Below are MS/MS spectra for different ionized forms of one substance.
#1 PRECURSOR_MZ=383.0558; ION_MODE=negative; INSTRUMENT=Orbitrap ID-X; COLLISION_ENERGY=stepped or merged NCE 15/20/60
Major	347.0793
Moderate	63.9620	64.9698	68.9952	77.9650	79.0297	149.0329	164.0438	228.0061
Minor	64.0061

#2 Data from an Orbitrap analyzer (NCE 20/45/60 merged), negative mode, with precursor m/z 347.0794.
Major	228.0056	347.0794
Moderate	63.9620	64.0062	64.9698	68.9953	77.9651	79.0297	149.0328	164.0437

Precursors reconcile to 348.0864 from 383.0558 as [M+Cl]-; 348.0867 from 347.0794 as [M-H]-.
{"formula": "C13H15F3N4O2S", "fragments": "from the [M+Cl]- precursor, 347.0793 C13H14F3N4O2S-, 228.0061 C5H5F3N3O2S-, 79.0297 C4H3N2-, 77.9650 NO2S-, 64.9698 HO2S-", "smiles": "C(F)(F)(F)c1cc(S(=O)(=O)NCCCc2ccccn2)n(C)n1"}
